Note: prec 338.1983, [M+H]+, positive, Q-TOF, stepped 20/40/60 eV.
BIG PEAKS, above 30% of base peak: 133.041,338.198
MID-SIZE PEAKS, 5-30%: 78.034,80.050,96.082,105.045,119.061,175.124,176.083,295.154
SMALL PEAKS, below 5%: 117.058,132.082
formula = C19H23N5O
groups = amide; tertiary amine; nitrile; pyridine; pyrrolidine
smiles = CN(CC1CCN(C)C1c1cccnc1)C(=O)c1cc(C#N)cn1C
